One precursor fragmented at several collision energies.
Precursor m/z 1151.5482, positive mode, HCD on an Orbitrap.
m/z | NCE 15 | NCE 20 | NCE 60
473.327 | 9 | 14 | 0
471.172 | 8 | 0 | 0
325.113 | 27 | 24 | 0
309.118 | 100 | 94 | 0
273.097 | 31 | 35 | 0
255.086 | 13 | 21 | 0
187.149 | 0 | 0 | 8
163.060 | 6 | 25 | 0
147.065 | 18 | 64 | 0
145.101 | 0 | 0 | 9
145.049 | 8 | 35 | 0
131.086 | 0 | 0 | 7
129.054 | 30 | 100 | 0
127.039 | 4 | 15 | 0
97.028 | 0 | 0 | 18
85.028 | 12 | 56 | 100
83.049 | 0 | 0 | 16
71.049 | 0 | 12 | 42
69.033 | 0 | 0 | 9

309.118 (C12H21O9+) is most intense at low collision energy but is overtaken by 85.028 (C4H5O2+) at high collision energy.
ADDUCT: [M+H]+
FRAGMENTS: 473.327 C29H45O5+; 325.113 C12H21O10+; 309.118 C12H21O9+; 273.097 C12H17O7+; 163.060 C6H11O5+; 147.065 C6H11O4+; 145.049 C6H9O4+; 129.054 C6H9O3+
FORMULA: C54H86O26
SMILES: CC1OC(OC2C(CO)OC(OCC3OC(OC(=O)C45CCC6(C)C(=CCC7C8(C)CC(O)C(O)C(C)(C(=O)O)C8CCC76C)C4CC(C)(C)CC5O)C(OC4OC(CO)C(O)C(O)C4O)C(O)C3O)C(O)C2O)C(O)C(O)C1O
